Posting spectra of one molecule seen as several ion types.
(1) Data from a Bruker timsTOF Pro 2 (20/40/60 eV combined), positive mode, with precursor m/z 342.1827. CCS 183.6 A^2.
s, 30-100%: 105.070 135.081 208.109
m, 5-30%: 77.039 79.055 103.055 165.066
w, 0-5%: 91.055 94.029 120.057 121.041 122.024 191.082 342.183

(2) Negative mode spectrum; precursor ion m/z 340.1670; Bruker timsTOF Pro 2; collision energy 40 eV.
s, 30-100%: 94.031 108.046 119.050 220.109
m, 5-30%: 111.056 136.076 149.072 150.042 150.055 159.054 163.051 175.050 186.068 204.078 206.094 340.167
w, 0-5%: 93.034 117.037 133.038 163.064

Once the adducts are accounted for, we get 341.1754 from 342.1827 as [M+H]+; 341.1743 from 340.1670 as [M-H]-.
1. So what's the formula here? C19H23N3O3
2. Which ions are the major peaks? from the [M-H]- precursor, 220.109 C11H14N3O2-, 175.050 C9H7N2O2-, 163.051 C8H7N2O2-, 119.050 C8H7O-, 94.031 C5H4NO-
3. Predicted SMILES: COc1ccccc1C(C)N1CCN(C(=O)c2cccc(=O)[nH]2)CC1
